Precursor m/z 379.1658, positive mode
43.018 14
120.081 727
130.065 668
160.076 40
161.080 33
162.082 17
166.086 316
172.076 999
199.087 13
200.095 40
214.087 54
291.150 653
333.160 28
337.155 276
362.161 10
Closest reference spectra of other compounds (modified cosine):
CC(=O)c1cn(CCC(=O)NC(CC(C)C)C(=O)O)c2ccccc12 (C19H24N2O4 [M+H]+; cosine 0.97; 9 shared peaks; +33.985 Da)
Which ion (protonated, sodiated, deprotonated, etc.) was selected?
[M+H]+
Anyone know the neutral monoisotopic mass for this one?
378.1580
Candidate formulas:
C11H27FN4O7S (+0.2 ppm), C22H22N2O4 (+1.5 ppm), C10H25F2N6O5P (-1.8 ppm); 47 CHNOPSFCl formulas within 5 ppm
Elemental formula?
C22H22N2O4
Best-matching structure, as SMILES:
CC(=O)c1cn(CCC(=O)NC(Cc2ccccc2)C(=O)O)c2ccccc12
Chemical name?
EiM08-13451
Instrument:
Orbitrap ID-X
Which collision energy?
30% (normalized)
